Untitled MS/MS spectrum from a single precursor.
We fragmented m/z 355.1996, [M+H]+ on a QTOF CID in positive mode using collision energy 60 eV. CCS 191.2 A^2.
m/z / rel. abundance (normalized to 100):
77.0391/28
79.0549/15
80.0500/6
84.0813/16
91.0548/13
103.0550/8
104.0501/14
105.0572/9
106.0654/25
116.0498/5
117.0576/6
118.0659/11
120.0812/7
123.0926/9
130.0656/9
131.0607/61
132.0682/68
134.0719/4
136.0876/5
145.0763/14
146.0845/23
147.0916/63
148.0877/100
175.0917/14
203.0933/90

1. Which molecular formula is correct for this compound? C17H22N8O
2. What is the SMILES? Cc1nn(C)c(C)c1-c1cc(C(=O)N2CCCC2Cn2cncn2)[nH]n1
3. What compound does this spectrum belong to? 1',3',5'-trimethyl-5-{2-[(1H-1,2,4-triazol-1-yl)methyl]pyrrolidine-1-carbonyl}-1H,1'H-3,4'-bipyrazole
